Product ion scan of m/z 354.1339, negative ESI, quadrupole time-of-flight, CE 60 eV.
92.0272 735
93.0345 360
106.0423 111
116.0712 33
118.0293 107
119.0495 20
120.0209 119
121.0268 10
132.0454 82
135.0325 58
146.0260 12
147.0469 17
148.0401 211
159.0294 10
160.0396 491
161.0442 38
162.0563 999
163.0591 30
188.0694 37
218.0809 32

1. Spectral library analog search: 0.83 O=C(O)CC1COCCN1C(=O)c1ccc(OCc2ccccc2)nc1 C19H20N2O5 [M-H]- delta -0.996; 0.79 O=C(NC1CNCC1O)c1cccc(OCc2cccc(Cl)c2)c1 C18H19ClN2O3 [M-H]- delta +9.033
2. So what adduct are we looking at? [M-H]-
3. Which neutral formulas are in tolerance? C20H21NO5 (-2.2 ppm), C11H23FN5O5P (-2.6 ppm), C12H23ClFN5O4 (-3.1 ppm), C16H25N3O2S2 (+6.6 ppm); 63 CHNOPSFCl formulas within 10 ppm
4. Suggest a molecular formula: C20H21NO5
5. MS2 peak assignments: 162.0563 C9H8NO2-; 160.0396 C9H6NO2-; 148.0401 C8H6NO2-; 93.0345 C6H5O-; 92.0272 C6H4O-
6. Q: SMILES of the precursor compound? O=C(O)CC1COCCN1C(=O)c1ccc(OCc2ccccc2)cc1
